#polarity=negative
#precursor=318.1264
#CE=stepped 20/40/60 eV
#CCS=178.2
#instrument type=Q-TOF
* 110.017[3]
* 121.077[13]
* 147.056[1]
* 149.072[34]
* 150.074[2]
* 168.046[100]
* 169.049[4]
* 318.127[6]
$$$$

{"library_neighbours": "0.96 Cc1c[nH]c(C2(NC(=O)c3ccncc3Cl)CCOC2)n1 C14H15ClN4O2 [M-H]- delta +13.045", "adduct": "[M-H]-", "formula": "C16H18FN3O3", "precursor_ion": "C16H17FN3O3-", "smiles": "COc1cc(C(=O)NC2(c3nc(C)c[nH]3)CCOC2)ccc1F"}
